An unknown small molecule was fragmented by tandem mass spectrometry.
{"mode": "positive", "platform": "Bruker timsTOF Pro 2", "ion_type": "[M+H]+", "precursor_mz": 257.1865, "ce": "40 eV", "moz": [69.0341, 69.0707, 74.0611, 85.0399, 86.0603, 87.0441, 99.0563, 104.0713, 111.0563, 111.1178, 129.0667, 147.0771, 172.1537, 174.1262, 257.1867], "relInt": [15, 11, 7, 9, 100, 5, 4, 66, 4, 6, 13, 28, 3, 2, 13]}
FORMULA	C13H24N2O3
SMILES	N(CC1CCCCCC1)C(=O)NC1COCC1O
